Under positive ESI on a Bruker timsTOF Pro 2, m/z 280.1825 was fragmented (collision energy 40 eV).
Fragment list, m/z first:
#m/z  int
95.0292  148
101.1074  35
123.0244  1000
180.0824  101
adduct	[M+H]+
formula	C15H22FN3O
smiles	CC(CNC(=O)c1cccc(F)c1)N1CCN(C)CC1
